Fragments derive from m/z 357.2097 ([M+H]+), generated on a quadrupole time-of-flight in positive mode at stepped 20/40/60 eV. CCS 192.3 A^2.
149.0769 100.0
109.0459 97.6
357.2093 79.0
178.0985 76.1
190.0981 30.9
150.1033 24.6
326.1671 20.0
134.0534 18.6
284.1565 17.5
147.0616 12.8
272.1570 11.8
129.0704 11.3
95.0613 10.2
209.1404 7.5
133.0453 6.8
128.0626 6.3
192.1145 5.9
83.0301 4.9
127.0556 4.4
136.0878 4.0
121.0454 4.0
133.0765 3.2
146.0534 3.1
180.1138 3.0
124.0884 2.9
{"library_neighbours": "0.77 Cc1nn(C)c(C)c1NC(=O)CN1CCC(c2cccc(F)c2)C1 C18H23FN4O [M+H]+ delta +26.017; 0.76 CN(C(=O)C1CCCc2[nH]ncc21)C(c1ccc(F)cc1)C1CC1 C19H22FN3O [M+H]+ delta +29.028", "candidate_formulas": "C18H30FN2O2P (-1.3 ppm), C16H33FO5S (-2.4 ppm), C14H33ClN4O2S (+3.2 ppm), C20H25FN4O (+3.3 ppm), C17H31F3O2S (+7.7 ppm); 43 CHNOPSFCl formulas within 10 ppm", "formula": "C20H25FN4O", "fragments": "326.1671 C19H21FN3O+, 284.1565 C17H19FN3+, 190.0981 C10H12N3O+, 178.0985 C9H12N3O+, 149.0769 C10H10F+, 147.0616 C10H8F+, 134.0534 C9H7F+, 109.0459 C7H6F+", "diagnostic_ions": "109.0459 = fluorobenzyl", "smiles": "CN1C(=O)CCC(NC2CC(c3cccc(F)c3)C2)C1c1ccnn1C"}
